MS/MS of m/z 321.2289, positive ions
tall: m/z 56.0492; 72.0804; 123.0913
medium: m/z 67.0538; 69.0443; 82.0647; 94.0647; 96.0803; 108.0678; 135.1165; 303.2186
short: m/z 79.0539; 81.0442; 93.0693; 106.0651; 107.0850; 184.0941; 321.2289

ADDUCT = [M+H]+
FORMULA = C17H28N4O2
SMILES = CC(O)c1cn(C2CN(C(=O)CCCC3CCCCC3)C2)nn1
INSTRUMENT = Orbitrap ID-X
COLLISION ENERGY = NCE 30%
